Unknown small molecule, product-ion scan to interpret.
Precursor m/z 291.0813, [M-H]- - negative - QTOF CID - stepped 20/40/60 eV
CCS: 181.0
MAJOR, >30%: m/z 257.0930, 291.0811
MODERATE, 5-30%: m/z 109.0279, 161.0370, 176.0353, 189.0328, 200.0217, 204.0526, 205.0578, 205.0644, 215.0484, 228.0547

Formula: C14H16N2O3S
SMILES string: CCc1cnc(CN(C)C(=O)c2cc(O)cc(O)c2)s1
